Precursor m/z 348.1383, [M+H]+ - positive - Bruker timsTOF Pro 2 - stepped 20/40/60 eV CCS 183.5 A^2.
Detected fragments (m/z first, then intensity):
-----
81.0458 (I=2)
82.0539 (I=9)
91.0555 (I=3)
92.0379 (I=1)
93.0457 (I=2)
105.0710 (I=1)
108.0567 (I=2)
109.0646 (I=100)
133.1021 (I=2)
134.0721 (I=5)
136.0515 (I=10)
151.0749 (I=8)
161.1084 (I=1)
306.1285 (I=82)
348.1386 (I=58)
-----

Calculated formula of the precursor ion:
C17H22N3O3S+
Which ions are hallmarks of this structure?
91.0555 = benzyl/tropylium
Deduce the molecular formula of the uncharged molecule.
C17H21N3O3S
What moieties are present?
amide; aniline nitrogen; sulfonamide; benzene ring; pyridine
Elucidated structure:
CC(=O)Nc1ncccc1NS(=O)(=O)c1ccc(CC(C)C)cc1
